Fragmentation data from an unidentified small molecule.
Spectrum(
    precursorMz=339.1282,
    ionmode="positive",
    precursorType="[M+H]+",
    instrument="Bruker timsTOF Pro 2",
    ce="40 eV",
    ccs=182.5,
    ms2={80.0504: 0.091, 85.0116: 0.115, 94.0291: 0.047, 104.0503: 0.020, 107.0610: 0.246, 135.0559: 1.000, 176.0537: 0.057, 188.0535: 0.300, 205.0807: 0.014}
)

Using [M+H]+, the arithmetic 339.1282 - 1.0073 gives 338.1209 Da for M.
Mass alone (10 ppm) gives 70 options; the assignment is C18H18N4OS, error +2.3 ppm, RDBE 12.
Identify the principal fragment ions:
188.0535 C11H10NS+, loss of C7H9N3O
176.0537 C10H10NS+, loss of C8H9N3O
135.0559 C7H7N2O+, loss of C11H12N2S
107.0610 C6H7N2+, loss of C12H12N2OS
Substructure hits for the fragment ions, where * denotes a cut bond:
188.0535 *CCc1csc(-c2ccccc2)n1
176.0537 *Cc1csc(-c2ccccc2)n1
135.0559 *C(=O)c1cnc(C)nc1C
107.0610 *c1cnc(C)nc1C
Spectrum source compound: Cc1ncc(C(=O)NCCc2csc(-c3ccccc3)n2)c(C)n1, C18H18N4OS.
